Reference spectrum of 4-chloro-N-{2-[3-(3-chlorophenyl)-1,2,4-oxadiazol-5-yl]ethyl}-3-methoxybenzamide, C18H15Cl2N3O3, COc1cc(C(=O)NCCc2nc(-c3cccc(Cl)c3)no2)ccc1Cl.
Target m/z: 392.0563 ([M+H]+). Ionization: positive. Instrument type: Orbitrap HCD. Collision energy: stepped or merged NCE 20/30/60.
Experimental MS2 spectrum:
169.0050	100
159.0207	20
186.0315	18
95.0489	13
207.0319	11
55.0177	10
125.9865	7
129.0100	4
139.0057	4
113.0151	3
143.0258	3
128.0022	3
105.0445	2
141.0102	2
77.0383	2
